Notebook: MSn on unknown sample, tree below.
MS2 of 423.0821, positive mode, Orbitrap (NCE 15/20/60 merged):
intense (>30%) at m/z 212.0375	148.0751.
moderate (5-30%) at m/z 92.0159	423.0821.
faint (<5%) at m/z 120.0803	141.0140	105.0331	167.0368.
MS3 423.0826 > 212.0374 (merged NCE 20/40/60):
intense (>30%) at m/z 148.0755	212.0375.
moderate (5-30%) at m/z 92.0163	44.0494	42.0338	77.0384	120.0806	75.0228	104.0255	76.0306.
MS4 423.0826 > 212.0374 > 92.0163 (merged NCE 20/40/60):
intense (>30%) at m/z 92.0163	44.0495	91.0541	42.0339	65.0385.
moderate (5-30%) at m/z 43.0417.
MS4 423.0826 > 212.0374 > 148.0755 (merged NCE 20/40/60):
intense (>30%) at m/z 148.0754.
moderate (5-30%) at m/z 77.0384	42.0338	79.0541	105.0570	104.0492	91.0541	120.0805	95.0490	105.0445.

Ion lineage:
C19H17F2N2O5S+ -(C10H7F2NO2)-> C9H10NO3S+ -(C7H4O2)-> C2H6NOS+
Question: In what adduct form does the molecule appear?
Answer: [M+H]+
Question: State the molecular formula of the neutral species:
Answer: C19H16F2N2O5S
Question: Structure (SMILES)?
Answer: CN(C)S(=O)(=O)c1ccc(C(=O)OCc2cc(-c3ccc(F)cc3F)on2)cc1
